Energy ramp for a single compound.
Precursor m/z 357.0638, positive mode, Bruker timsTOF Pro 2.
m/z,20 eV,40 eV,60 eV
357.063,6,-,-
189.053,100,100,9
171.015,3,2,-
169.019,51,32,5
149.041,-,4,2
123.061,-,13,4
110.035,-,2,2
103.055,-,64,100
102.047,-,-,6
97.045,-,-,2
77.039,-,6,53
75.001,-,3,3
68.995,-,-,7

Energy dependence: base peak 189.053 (C9H8F3O+) at low CE -> 103.055 (C8H7+) at high CE.
Question: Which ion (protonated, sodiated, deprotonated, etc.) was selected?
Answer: [M+H]+
Question: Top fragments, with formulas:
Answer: 189.053 C9H8F3O+, 103.055 C8H7+, 77.039 C6H5+
Question: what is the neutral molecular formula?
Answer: C14H11F3N4O2S
Question: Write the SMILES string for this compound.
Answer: CC(Nc1nnc(-c2ccon2)s1)c1ccc(OC(F)(F)F)cc1
